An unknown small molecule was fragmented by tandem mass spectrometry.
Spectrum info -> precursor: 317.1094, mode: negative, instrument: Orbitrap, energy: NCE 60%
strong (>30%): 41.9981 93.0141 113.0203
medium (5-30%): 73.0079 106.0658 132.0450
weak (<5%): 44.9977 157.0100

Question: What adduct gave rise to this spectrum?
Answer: [M-H]-
Question: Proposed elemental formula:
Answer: C17H16F2N2O2
Question: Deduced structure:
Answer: CCNC(=O)c1ccc(C)c(NC(=O)c2cccc(F)c2F)c1
